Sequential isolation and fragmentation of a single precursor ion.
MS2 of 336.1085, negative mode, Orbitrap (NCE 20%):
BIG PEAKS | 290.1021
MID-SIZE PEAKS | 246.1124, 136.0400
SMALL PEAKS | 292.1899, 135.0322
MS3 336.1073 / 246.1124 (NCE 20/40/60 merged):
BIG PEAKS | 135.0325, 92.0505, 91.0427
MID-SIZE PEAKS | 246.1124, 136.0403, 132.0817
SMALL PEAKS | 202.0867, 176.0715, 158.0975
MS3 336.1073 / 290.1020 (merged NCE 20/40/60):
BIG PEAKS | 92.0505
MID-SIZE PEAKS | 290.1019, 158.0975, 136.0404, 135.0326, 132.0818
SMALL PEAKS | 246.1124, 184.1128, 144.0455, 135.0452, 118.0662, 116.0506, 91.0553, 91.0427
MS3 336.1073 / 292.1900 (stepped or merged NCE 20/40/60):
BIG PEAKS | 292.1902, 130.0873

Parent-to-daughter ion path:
C16H18NO7-, minus C2H2O4 gives C14H16NO3-
C16H18NO7-, minus CH2O2 gives C15H16NO5-
Selected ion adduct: [M+HCOO]-
Elemental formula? C15H17NO5
So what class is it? Benzene and substituted derivatives / Benzoic acids and derivatives
Output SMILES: CC(O)C=CC1OC(=O)CC1Nc1ccc(C(=O)O)cc1
What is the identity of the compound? Obscurolide A1
